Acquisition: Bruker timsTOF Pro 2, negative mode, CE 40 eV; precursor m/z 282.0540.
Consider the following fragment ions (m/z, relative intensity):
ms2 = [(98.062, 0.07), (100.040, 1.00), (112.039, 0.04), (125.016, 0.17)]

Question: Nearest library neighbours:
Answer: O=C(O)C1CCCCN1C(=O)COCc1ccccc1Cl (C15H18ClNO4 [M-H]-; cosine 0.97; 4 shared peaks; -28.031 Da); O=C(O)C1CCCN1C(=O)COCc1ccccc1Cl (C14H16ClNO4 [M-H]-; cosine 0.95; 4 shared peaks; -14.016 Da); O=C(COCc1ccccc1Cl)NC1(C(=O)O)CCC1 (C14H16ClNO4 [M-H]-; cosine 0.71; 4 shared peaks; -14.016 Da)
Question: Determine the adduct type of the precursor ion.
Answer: [M-H]-
Question: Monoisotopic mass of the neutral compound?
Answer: 283.0611
Question: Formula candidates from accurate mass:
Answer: C13H14ClNO4 (+0.5 ppm), C7H6F5N7 (+2.8 ppm), C10H15ClFNO5 (-3.5 ppm), C9H7F2N7O2 (-5.8 ppm), C11H10F5NO2 (-6.7 ppm); 37 CHNOPSFCl formulas within 10 ppm
Question: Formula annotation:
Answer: C13H14ClNO4
Question: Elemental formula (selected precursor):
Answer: C13H13ClNO4-
Question: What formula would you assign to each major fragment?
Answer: 125.016 C7H6Cl-, 100.040 C4H6NO2-, 98.062 C5H8NO-
Question: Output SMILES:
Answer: O=C(COCc1ccccc1Cl)NC1(C(=O)O)CC1
